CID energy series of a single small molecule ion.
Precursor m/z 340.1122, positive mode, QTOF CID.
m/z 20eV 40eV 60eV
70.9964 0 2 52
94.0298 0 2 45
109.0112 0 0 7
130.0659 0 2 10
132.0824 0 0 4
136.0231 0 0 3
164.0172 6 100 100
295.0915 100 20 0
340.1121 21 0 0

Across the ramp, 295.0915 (C17H15N2OS+) is the base peak at the low end and 164.0172 (C8H6NOS+) at the high end.
Q: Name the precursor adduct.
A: [M+H]+
Q: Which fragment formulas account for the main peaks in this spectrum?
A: 295.0915 C17H15N2OS+; 164.0172 C8H6NOS+; 130.0659 C9H8N+; 94.0298 C5H4NO+
Q: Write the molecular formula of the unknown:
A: C18H17N3O2S
Q: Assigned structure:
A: NC(=O)C1c2ccccc2CCN1Cc1csc(-c2ccoc2)n1
